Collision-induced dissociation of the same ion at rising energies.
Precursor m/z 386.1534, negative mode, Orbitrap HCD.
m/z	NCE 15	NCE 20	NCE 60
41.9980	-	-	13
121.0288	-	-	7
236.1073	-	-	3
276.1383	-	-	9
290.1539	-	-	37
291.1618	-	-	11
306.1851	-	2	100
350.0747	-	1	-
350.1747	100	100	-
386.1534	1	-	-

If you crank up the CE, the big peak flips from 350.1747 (C22H24NO3-) to 306.1851 (C21H24NO-).
ADDUCT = [M+Cl]-
FRAGMENTS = 350.1747 C22H24NO3-; 306.1851 C21H24NO-; 291.1618 C20H21NO-; 41.9980 CNO-
FORMULA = C22H25NO3
NAME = Tamibarotene
SMILES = c1cc(NC(=O)c2ccc(C(=O)O)cc2)cc2c1C(C)(C)CCC2(C)C
